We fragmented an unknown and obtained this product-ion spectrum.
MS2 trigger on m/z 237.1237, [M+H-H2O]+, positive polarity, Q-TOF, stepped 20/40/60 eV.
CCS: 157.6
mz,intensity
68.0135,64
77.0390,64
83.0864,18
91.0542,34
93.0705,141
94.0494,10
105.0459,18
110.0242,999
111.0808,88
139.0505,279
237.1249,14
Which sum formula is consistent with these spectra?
C12H18N2O4
What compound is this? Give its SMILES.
Cc1ocnc1C(=O)NCC(CC(C)C)C(=O)O
